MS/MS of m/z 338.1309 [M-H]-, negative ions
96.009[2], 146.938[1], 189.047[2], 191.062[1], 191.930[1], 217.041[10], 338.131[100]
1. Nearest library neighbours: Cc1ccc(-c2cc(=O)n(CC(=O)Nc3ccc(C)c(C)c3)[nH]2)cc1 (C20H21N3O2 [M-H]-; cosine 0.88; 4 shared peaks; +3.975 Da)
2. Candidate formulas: C19H18FN3O2 (-0.4 ppm), C21H22ClNO (-2.4 ppm), C14H21N5O3S (+4.9 ppm); 27 CHNOPSFCl formulas within 5 ppm
3. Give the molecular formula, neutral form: C19H18FN3O2
4. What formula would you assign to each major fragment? 217.041 C11H6FN2O2-
5. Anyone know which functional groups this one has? amide; benzene ring; pyrazole; aryl fluoride
6. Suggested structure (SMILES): Cc1ccc(C)c(NC(=O)Cn2[nH]c(-c3ccc(F)cc3)cc2=O)c1
7. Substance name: N-(2,5-DIMETHYLPHENYL)-2-[3-(4-FLUOROPHENYL)-5-OXO-2,5-DIHYDRO-1H-PYRAZOL-1-YL]ACETAMIDE
8. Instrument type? Orbitrap ID-X
9. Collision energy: NCE 20
